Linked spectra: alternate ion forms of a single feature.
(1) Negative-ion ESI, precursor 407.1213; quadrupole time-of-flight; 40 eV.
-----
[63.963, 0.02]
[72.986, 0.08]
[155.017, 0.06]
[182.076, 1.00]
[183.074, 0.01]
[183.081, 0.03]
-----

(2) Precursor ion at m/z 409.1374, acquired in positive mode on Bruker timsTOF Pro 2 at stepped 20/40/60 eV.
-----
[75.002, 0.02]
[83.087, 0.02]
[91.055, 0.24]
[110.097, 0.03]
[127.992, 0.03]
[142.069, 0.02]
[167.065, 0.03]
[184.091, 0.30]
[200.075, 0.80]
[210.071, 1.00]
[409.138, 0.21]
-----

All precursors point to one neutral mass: 408.1286 from 407.1213 as [M-H]-; 408.1301 from 409.1374 as [M+H]+.
formula: C18H24N4O3S2
fragments: from the [M-H]- precursor, 182.076 C8H12N3S-, 155.017 C7H7O2S-
smiles: C(=O)(NCCS(=O)(=O)Cc1ccccc1)Nc1nnc(C2CCCCC2)s1
